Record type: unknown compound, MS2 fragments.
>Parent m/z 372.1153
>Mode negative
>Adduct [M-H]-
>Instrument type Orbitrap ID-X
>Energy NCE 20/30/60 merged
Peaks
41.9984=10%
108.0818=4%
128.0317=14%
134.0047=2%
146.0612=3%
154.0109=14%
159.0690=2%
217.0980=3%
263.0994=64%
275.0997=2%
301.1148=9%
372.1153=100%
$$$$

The [M-H]- assignment implies a neutral mass of 372.1153 + 1.0073 = 373.1226 Da.
50 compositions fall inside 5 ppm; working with C19H17F2N3O3 (-3.3 ppm; RDBE 12).
Product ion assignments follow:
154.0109 C7H2F2NO-, loss of C12H14N2O2
128.0317 C6H4F2N-, loss of C13H12N2O3
108.0818 C7H10N-, loss of C12H6F2N2O3
41.9984 CNO-, loss of C18H16F2N2O2; cyanate
Fragments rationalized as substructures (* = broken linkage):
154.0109 *C(=O)Nc1ccc(F)c(F)c1
128.0317 *Nc1ccc(F)c(F)c1
108.0818 *c1c(C)c(*)n(C)c1C
The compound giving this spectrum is GLP-26, C19H17F2N3O3, SMILES Cc1c(C(=O)C(=O)NCC#C)c(C)c(C(=O)Nc2ccc(F)c(F)c2)n1C.
